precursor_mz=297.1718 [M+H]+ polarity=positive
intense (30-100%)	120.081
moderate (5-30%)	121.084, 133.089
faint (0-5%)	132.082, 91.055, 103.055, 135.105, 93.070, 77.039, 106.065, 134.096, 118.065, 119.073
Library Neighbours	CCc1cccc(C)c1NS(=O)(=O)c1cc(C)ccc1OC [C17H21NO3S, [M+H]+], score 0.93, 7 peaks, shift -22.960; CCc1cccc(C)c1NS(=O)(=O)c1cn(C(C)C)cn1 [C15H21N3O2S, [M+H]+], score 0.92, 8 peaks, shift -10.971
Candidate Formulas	C14H21FN4O2 (-1.1 ppm), C17H20N4O (+2.7 ppm), C13H25FO6 (+3.4 ppm), C13H26ClFN2O2 (-7.3 ppm), C14H30ClO2P (-9.0 ppm); 20 CHNOPSFCl formulas within 10 ppm
Formula	C17H20N4O
Precursor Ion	C17H21N4O+
Smiles	CCc1cccc(C)c1NCc1cc(-c2cnn(C)c2)no1
Instrument	Bruker timsTOF Pro 2
Collision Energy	60 eV
Ccs	178.5
